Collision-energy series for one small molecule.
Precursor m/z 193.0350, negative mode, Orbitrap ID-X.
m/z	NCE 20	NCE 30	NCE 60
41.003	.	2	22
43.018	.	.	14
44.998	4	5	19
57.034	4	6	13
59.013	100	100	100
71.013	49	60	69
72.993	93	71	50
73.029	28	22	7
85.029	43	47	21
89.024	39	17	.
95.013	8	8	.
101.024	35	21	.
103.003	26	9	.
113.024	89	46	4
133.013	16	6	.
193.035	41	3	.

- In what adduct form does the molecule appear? [M-H]-
- Which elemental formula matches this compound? C6H10O7
- Class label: Organooxygen compounds / Carbohydrates and carbohydrate conjugates
- Which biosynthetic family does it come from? Carbohydrates; Saccharides
- Enter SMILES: O=C(O)C1OC(O)C(O)C(O)C1O
- What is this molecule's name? D-GalA
- Which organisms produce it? Solanum lycopersicum, Eremurus turkestanicus, among others
